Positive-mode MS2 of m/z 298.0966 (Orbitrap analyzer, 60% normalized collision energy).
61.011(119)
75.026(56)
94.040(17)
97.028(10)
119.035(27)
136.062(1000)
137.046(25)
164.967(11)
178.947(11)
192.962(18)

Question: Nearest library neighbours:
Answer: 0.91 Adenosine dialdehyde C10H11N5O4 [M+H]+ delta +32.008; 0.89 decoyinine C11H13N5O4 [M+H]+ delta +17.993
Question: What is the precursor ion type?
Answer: [M+H]+
Question: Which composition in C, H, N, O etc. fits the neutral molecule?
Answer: C11H15N5O3S
Question: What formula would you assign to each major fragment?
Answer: 136.062 C5H6N5+, 75.026 C3H7S+, 61.011 C2H5S+
Question: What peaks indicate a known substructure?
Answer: 136.062 = protonated adenine
Question: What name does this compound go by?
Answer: Methylthioadenosine
Question: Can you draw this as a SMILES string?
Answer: CSCC1OC(n2cnc3c(N)ncnc32)C(O)C1O
